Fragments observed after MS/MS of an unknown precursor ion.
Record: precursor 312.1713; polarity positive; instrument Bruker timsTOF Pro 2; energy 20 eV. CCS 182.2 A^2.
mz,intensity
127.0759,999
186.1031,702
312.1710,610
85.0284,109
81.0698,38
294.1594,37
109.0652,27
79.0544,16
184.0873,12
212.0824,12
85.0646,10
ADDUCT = [M+H]+
NEUTRAL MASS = 311.1634
PRECURSOR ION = C18H22N3O2+
FRAGMENTS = 186.1031 C11H12N3+; 127.0759 C7H11O2+; 85.0284 C4H5O2+
FORMULA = C18H21N3O2
RDBE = 10
GROUPS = amide, benzene ring, pyrimidine
SMILES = Cc1ccnc(-c2ccc(NC(=O)CCC3CCCO3)cc2)n1
